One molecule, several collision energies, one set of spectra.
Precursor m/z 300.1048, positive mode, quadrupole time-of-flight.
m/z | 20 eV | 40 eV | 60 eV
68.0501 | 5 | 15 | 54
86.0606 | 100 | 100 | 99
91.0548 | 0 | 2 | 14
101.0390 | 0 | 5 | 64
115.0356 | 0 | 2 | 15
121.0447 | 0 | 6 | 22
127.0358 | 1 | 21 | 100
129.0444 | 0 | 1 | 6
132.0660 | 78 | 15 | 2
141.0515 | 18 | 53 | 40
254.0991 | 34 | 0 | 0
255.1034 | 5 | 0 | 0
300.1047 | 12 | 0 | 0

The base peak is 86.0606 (C4H8NO+) when the collision energy is low and 127.0358 (C7H5F2+) when it is high.
{"adduct": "[M+H]+", "fragments": "254.0991 C13H14F2NO2+, 141.0515 C8H7F2+, 132.0660 C5H10NO3+, 127.0358 C7H5F2+, 121.0447 C8H6F+, 115.0356 C6H5F2+, 101.0390 C8H5+, 86.0606 C4H8NO+", "formula": "C14H15F2NO4", "smiles": "c1cc(F)c(F)cc1CCC(=O)N1CC(O)CC1C(=O)O"}
